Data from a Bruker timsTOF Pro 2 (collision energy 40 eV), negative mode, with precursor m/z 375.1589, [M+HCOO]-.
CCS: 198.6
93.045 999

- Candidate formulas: C16H19FN6O (+0.8 ppm), C12H24F2N2O6 (+1.4 ppm), C10H21F3N6O3 (-6.1 ppm), C18H25F3S (-6.7 ppm), C18H28ClFS (+6.9 ppm); 45 CHNOPSFCl formulas within 10 ppm
- What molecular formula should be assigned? C16H19FN6O
- Substructures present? tertiary amine, urea, pyridine, pyrrolidine, pyrimidine
- Which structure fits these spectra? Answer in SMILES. O=C(NCC1CC(F)CN1Cc1ncccn1)Nc1cccnc1
